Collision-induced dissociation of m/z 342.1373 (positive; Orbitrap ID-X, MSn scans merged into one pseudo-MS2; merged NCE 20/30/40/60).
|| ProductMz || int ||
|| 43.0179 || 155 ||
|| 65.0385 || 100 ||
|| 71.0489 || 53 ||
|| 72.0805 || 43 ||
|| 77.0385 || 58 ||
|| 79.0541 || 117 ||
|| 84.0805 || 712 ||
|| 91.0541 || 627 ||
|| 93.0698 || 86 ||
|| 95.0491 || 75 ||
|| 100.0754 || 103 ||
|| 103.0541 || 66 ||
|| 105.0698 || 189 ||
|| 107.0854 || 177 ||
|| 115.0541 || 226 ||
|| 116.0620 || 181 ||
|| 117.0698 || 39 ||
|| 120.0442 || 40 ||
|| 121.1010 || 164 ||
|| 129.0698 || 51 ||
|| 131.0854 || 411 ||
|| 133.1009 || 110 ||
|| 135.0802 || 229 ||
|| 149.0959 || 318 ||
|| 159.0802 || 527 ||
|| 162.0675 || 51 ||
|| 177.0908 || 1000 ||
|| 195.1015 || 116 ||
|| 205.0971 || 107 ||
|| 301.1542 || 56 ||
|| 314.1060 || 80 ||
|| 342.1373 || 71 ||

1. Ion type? [M+H]+
2. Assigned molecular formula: C16H23NO5S
3. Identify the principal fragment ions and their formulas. 177.0908 C11H13O2+; 159.0802 C11H11O+; 149.0959 C10H13O+; 135.0802 C9H11O+; 131.0854 C10H11+; 115.0541 C9H7+; 91.0541 C7H7+; 84.0805 C5H10N+
4. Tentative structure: Cc1cc(C)c(S(=O)(=O)N(C)C2CCOC2)c(C)c1CC(=O)O
5. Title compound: 2-{2,4,6-trimethyl-3-[methyl(oxolan-3-yl)sulfamoyl]phenyl}acetic acid
